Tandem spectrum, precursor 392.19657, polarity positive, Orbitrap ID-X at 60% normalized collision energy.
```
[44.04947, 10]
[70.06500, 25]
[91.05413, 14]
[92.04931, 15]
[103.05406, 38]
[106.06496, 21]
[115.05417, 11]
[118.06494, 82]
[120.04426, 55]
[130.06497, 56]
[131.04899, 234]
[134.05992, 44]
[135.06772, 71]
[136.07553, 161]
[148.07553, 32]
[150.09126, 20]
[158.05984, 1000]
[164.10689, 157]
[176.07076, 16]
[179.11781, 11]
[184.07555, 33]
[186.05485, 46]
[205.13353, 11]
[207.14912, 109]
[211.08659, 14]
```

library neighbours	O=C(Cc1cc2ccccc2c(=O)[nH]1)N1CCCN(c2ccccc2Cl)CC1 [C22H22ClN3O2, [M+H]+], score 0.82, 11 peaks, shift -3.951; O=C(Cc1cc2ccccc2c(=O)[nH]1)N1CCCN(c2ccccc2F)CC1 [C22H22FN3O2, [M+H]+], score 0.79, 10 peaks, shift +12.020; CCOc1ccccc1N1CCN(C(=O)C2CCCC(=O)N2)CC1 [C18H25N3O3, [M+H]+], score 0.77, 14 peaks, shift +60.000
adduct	[M+H]+
neutral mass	391.1896
formula	C23H25N3O3
fragments	158.05984 C10H8NO+; 136.07553 C8H10NO+; 131.04899 C9H7O+
groups	amide, aniline nitrogen, benzene ring, pyridine, piperazine
smiles	CCOc1ccccc1N1CCN(C(=O)Cc2cc3ccccc3c(=O)[nH]2)CC1
